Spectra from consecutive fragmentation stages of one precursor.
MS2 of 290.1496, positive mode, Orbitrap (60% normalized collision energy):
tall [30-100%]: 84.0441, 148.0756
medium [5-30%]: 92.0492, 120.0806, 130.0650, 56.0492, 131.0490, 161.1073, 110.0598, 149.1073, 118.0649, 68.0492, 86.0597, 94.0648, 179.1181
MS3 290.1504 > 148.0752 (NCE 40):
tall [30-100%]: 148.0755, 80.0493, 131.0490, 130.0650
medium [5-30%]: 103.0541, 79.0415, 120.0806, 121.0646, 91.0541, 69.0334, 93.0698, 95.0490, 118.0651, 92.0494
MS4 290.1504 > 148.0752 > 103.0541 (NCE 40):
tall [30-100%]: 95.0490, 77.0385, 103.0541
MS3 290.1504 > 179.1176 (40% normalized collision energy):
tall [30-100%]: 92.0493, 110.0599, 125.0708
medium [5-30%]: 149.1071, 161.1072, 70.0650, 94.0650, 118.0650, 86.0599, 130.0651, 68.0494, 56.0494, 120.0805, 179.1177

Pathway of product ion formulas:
C15H20N3O3+ -(C6H10N2O2)-> C9H10NO+ -(CH3NO)-> C8H7+
C15H20N3O3+ -(C5H5NO2)-> C10H15N2O+
What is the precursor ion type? [M+H]+
Molecular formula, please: C15H19N3O3
What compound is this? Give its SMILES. CN(C(=O)C1CCC(=O)N1)C1CCOC1c1cccnc1
